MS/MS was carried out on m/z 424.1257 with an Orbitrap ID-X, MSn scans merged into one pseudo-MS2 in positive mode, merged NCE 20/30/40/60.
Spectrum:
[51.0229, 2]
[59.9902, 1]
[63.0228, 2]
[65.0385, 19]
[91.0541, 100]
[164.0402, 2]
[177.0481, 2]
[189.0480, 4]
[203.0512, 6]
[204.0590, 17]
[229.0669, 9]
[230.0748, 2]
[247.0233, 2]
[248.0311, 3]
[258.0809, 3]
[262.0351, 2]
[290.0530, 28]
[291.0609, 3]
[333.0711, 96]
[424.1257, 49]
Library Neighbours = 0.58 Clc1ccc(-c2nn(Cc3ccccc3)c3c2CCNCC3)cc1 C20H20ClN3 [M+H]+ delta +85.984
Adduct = [M+H]+
Candidate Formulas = C21H21N5OS2 (-0.8 ppm), C17H21ClF3N3O4 (+2.7 ppm), C24H20F2NO2P (-3.7 ppm), C16H16F3N9S (-4.1 ppm), C17H22Cl2F3N5 (-4.8 ppm); 104 CHNOPSFCl formulas within 5 ppm
Formula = C21H21N5OS2
Fragments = 333.0711 C14H15N5OS2+; 290.0530 C12H12N5S2+; 204.0590 C10H10N3S+; 203.0512 C10H9N3S+; 91.0541 C7H7+
Diagnostic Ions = 91.0541 = benzyl/tropylium
Smiles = CC(=O)CSc1nnc(-c2sc3nc(C)cc(C)c3c2N)n1Cc1ccccc1
